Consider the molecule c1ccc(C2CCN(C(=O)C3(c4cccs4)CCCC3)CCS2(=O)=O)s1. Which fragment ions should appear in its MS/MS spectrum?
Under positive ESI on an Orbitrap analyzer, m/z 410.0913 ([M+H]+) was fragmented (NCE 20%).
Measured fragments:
STRONG (over 30%)	123.0261 [C7H7S+]	151.0574 [C9H11S+]
MEDIUM (5 to 30%)	282.0617 [C13H16NO2S2+]	220.0792 [C12H14NOS+]
WEAK (up to 5%)	300.0724 [C13H18NO3S2+]
